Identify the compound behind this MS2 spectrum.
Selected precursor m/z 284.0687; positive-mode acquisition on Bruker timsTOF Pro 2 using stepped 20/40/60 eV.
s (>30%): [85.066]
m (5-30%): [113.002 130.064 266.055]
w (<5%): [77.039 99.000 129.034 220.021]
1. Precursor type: [M+H]+
2. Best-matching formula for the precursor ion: C13H15ClNO4+
3. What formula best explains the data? C13H14ClNO4
4. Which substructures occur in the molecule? carboxylic acid, amide, benzene ring, aryl chloride
5. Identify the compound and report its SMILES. c1c(NC(=O)C2CCCCO2)ccc(Cl)c1C(=O)O
6. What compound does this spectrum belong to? 2-chloro-5-(oxane-2-amido)benzoic acid
